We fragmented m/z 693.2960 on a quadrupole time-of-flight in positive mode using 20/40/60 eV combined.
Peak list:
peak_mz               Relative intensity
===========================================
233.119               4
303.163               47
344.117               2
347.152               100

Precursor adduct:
[2M+H]+
Formula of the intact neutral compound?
C17H19FN4O3
Report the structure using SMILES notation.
CC(C)(C(=O)O)C(=O)N1CCn2c(Cc3ccccc3F)nnc2C1
